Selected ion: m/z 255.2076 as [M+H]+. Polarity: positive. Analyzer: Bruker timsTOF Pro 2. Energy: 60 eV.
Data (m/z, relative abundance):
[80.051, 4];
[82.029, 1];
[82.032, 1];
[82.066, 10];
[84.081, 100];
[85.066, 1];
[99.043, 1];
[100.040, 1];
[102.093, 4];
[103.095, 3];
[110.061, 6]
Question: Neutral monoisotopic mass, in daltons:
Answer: 254.1994
Question: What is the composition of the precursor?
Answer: C14H27N2O2+
Question: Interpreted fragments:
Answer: 110.061 C6H8NO+, 102.093 C5H12NO+, 84.081 C5H10N+, 82.066 C5H8N+, 80.051 C5H6N+
Question: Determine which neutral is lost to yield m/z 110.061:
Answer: C8H19NO
Question: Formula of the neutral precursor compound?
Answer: C14H26N2O2
Question: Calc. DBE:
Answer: 3
Question: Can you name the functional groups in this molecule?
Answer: alcohol; urea; piperidine
Question: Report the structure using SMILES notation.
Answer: CC(C)(C)C1CC(NC(=O)N2CCC(O)CC2)C1
